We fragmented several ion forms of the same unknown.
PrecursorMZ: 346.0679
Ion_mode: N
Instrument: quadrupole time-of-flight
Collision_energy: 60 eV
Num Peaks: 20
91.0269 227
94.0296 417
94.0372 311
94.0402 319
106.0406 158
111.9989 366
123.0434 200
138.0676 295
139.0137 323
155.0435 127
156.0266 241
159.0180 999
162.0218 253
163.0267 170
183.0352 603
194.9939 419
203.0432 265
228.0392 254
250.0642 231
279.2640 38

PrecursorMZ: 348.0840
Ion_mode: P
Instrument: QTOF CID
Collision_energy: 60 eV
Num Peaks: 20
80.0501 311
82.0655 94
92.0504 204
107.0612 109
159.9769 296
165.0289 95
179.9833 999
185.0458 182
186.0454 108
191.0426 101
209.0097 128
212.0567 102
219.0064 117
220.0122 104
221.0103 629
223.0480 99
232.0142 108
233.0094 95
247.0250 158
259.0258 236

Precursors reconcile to 347.0752 from 346.0679 as [M-H]-; 347.0767 from 348.0840 as [M+H]+.
Q: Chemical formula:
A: C13H13ClF3N5O
Q: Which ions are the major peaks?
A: from the [M+H]+ precursor, 259.0258 C11H7ClF3N2+, 247.0250 C10H7ClF3N2+, 221.0103 C8H5ClF3N2+, 209.0097 C7H5ClF3N2+, 179.9833 C6H2ClF3N+
Q: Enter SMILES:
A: COC1CN(c2ncc(C(F)(F)F)cc2Cl)CC1c1c[nH]nn1
